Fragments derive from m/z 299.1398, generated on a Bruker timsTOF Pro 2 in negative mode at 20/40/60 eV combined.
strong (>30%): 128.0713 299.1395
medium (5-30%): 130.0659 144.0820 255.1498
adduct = [M-H]-
neutral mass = 300.1474
candidate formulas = C17H20N2O3 (-1.1 ppm), C8H22FN6O3P (-1.4 ppm), C9H22ClFN6O2 (-2.0 ppm), C14H21FN2O4 (-4.9 ppm), C15H19F3N2O (+7.1 ppm); 31 CHNOPSFCl formulas within 10 ppm
formula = C17H20N2O3
precursor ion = C17H19N2O3-
fragments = 255.1498 C16H19N2O-; 130.0659 C9H8N-; 128.0713 C6H10NO2-
rdbe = 9
groups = carboxylic acid, amide, benzene ring, indole, piperidine
smiles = Cc1cn(CC(=O)N2CCC(C(=O)O)CC2)c2ccccc12
name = 1-[2-(3-methyl-1H-indol-1-yl)acetyl]piperidine-4-carboxylic acid
